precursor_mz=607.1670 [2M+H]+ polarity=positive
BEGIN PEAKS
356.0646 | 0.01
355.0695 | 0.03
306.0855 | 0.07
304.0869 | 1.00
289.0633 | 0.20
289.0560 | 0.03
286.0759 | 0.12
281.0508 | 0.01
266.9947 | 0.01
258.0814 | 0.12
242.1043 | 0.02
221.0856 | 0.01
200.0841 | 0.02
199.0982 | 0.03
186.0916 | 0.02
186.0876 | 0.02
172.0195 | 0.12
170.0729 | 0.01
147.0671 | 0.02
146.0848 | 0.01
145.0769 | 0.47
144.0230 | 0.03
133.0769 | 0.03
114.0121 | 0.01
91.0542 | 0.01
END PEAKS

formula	C13H13N5O2S
smiles	Cc1cccc(-c2noc(Cn3cnnc3S(C)=O)n2)c1
instrument	Bruker timsTOF Pro 2
collision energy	40 eV
ccs	230.3
